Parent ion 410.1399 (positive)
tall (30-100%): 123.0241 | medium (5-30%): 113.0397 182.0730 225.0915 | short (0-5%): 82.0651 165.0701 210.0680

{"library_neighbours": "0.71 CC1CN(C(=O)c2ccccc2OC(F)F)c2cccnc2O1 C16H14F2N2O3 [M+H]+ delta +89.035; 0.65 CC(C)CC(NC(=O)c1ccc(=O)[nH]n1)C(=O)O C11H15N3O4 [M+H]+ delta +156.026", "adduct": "[M+H]+", "candidate_formulas": "C23H20FNO5 (+0.2 ppm), C15H27N3O6S2 (-3.7 ppm), C21H25F2NOS2 (-4.7 ppm), C26H20ClN3 (-4.8 ppm); 80 CHNOPSFCl formulas within 5 ppm", "formula": "C23H20FNO5", "class": "Naphthalenes", "smiles": "C(=O)(O)C1(COc2ccc3cc(OC)ccc3c2)CN(C(=O)c2ccc(F)cc2)C1", "instrument": "Orbitrap ID-X", "collision_energy": "NCE 60%"}
